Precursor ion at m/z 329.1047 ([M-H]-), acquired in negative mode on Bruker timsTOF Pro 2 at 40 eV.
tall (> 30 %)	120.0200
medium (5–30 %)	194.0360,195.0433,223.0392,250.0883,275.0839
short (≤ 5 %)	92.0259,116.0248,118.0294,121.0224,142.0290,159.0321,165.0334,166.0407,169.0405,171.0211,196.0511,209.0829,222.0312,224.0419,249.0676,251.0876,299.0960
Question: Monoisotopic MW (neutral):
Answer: 330.1117
Question: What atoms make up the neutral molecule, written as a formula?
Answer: C19H14N4O2
Question: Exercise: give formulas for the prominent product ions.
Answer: 223.0392 C12H5N3O2-; 194.0360 C11H4N3O-; 120.0200 C5H2N3O-
Question: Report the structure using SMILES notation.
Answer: Cc1ccc(NC(=O)c2cccc(Oc3cnc(C#N)cn3)c2)cc1
